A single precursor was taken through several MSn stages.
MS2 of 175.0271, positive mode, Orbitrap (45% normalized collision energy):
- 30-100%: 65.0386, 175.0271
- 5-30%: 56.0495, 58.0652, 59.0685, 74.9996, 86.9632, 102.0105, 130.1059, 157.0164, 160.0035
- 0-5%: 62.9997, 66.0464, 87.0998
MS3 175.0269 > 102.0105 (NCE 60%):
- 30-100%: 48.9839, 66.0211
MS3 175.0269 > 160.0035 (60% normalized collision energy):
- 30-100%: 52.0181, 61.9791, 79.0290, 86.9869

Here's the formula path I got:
C6H8ClN2O2+ -(CH3)-> C5H5ClN2O2+
- Adduct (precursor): [M+H]+
- Which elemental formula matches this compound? C6H7ClN2O2
- What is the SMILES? OC(=O)c1n[nH]c(CC)c1Cl
